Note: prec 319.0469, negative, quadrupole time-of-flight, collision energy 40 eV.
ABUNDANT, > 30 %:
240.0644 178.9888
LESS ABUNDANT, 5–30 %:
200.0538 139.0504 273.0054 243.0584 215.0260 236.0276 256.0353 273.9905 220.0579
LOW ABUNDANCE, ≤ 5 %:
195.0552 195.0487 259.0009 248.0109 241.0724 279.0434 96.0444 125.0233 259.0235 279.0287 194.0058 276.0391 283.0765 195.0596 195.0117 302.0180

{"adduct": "[M-H]-", "precursor_ion": "C13H11ClF3N2O2-", "fragments": "273.0054 C11H5ClF3N2O-; 243.0584 C13H8FN2O2-; 240.0644 C12H9F3NO-; 178.9888 C7H3ClF3-; 139.0504 C6H7N2O2-", "formula": "C13H12ClF3N2O2", "smiles": "NC(=O)C1CCCN1C(=O)c1ccc(Cl)c(C(F)(F)F)c1"}
